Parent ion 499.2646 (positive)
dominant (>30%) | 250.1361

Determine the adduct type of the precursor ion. [2M+H]+
Molecular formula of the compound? C13H16FN3O
Which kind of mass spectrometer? Bruker timsTOF Pro 2
CE: 20 eV
CCS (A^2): 224.9
